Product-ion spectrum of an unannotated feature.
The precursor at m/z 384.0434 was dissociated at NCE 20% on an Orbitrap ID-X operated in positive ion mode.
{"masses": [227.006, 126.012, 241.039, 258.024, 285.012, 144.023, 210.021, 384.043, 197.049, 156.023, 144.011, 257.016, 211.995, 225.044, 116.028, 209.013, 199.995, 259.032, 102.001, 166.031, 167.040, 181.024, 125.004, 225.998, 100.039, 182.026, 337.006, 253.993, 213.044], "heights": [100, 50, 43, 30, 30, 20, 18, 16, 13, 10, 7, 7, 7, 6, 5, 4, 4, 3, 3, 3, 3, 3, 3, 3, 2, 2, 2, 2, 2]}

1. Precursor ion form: [M+H]+
2. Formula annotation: C13H13N5O5S2
3. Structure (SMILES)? CON=C(C(=O)NC1C(=O)N2C(C(=O)O)=CCSC12)c1csc(N)n1
4. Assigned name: ceftizoxime
